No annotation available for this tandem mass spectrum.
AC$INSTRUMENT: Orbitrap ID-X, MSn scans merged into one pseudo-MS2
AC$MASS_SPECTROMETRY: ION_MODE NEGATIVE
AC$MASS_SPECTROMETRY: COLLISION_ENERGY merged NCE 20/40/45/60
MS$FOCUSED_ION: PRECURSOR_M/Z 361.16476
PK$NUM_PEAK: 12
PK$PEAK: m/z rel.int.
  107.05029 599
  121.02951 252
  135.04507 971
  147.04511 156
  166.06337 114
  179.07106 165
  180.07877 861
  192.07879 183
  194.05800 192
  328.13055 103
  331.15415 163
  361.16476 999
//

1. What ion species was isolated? [M-H]-
2. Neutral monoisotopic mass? 362.1729
3. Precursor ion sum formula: C20H25O6-
4. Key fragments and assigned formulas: 180.07877 C10H12O3-; 135.04507 C8H7O2-; 107.05029 C7H7O-
5. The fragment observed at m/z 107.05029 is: C7H7O-
6. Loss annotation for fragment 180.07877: C10H13O3
7. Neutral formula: C20H26O6
8. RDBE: 8
9. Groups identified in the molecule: phenol; alcohol; methoxy; benzene ring
10. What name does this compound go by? Tetrahydrodehydrodiconiferyl alcohol
11. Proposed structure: c1(O)c(OC)cc(CCCO)cc1C(CO)Cc1ccc(O)c(OC)c1
